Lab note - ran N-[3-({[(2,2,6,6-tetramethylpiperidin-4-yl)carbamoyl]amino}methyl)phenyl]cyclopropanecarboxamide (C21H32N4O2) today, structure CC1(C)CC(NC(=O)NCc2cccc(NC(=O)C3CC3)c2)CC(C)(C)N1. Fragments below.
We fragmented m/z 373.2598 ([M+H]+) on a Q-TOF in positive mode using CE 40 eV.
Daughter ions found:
LARGE, above 30% of base peak:
84.081 [C5H10N+],123.117 [C9H15+],174.092 [C11H12NO+]
MEDIUM, 5-30%:
81.070 [C6H9+],140.144 [C9H18N+],157.170 [C9H21N2+],183.149 [C10H19N2O+],217.098 [C12H13N2O2+]
CCS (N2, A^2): 184.7
